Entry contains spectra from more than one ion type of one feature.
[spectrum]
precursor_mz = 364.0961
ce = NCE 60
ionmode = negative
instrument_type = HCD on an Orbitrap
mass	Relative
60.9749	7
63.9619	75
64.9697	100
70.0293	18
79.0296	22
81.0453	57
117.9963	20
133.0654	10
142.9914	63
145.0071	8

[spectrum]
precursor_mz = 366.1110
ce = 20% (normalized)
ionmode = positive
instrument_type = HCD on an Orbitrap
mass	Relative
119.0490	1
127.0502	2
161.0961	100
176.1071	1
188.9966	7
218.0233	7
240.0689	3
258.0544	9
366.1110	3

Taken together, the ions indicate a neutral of 365.1034 from 364.0961 as [M-H]-; 365.1037 from 366.1110 as [M+H]+.
{"formula": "C16H19N3O5S", "fragments": "from the [M+H]+ precursor, 258.0544 C9H12N3O4S+, 240.0689 C11H14NO3S+, 218.0233 C6H8N3O4S+, 188.9966 C5H5N2O4S+, 161.0961 C11H13O+", "smiles": "COc1cccc(C2CCCN2S(=O)(=O)c2cnn(CC(=O)O)c2)c1"}
